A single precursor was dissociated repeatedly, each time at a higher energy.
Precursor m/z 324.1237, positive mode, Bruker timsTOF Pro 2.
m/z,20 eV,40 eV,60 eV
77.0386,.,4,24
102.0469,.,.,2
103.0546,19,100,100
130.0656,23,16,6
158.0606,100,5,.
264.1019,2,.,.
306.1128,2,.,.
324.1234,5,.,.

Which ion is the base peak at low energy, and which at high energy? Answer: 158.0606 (C10H8NO+) and 103.0546 (C8H7+), respectively.
ADDUCT: [M+H]+
FORMULA: C19H17NO4
SMILES: O=C(O)CCc1ccc(OCc2coc(-c3ccccc3)n2)cc1
